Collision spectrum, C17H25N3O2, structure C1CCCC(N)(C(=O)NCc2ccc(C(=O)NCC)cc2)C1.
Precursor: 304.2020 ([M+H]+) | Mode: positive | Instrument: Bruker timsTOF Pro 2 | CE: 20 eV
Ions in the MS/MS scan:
> 98.097(303) "C6H12N+"
> 106.066(323) "C7H8N+"
> 162.092(999) "C10H12NO+"
> 304.202(48) "C17H26N3O2+"
